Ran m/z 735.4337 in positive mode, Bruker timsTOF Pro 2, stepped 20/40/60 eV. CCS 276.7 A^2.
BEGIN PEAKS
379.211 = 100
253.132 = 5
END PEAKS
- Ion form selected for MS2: [2M+Na]+
- Neutral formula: C20H28N4O2
- Fragment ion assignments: 379.211 C20H28N4NaO2+; 253.132 C14H18N2NaO+
- What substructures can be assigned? urea, benzene ring
- Which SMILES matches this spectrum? CC(C)(C)c1nc(C(C)(C)NC(=O)NC(c2ccccc2)C2CC2)no1
